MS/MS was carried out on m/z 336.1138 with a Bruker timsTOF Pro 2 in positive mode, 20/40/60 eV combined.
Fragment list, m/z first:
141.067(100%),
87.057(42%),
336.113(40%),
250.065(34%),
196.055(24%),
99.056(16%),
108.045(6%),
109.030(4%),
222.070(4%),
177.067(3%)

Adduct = [M+H]+
Neutral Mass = 335.1052
Precursor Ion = C14H18N5O3S+
Fragments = 250.065 C11H12N3O2S+; 222.070 C10H12N3OS+; 196.055 C8H10N3OS+; 141.067 C6H9N2O2+; 109.030 C6H5O2+; 108.045 C6H6NO+; 99.056 C4H7N2O+; 87.057 C3H7N2O+
Formula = C14H17N5O3S
Rdbe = 9
Groups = amide; urea; thioether; furan
Smiles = Cc1occc1-c1nnc(SC(C)C(=O)N2CCNC2=O)n1C
